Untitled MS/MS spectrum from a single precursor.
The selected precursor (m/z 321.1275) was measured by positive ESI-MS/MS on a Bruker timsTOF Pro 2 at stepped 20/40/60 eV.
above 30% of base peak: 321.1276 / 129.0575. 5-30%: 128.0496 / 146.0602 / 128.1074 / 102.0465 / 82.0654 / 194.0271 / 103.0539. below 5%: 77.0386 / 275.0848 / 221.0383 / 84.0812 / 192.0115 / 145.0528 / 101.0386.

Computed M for [M+H]+: 321.1275 - 1.0073 = 320.1202
Taking C16H20N2O3S from the 56 candidates at 10 ppm (+2.4 ppm error, RDBE 8).
Fragment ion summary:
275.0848 C14H15N2O2S+, loss of ethanol (C2H6O)
194.0271 C9H8NO2S+, loss of C7H13NO
129.0575 C9H7N+, loss of C7H14NO3S
128.1074 C7H14NO+, loss of C9H7NO2S
128.0496 C9H6N+, loss of C7H15NO3S
82.0654 C5H8N+, loss of C11H13NO3S
77.0386 C6H5+, loss of C10H16N2O3S; phenyl
Fragmentation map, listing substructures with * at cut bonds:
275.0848 *CC1CCN(S(=O)(=O)c2cccc3ncccc23)C1
194.0271 *S(=O)(=O)c1cccc2ncccc12
129.0575 *c1cccc2ncccc12
128.1074 *N1CCC(COCC)C1
Result: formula C16H20N2O3S, SMILES CCOCC1CCN(S(=O)(=O)c2cccc3ncccc23)C1
Stereo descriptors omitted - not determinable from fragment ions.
